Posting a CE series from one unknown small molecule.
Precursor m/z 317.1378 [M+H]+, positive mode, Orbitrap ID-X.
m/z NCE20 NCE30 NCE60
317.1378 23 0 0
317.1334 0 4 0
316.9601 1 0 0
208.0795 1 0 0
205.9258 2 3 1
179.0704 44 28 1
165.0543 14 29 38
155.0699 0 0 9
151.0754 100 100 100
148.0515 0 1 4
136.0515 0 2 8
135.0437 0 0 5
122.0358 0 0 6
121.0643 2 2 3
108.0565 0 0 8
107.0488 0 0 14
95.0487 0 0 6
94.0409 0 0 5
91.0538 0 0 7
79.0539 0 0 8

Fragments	179.0704 C10H11O3+; 165.0543 C9H9O3+; 151.0754 C9H11O2+; 107.0488 C7H7O+
Formula	C18H20O5
Class	Phenylpropanoids and polyketides > Stilbenes
Smiles	COc1ccc(CC(=O)c2ccc(OC)c(OC)c2)cc1OC
Name	1,2-bis(3,4-dimethoxyphenyl)ethanone
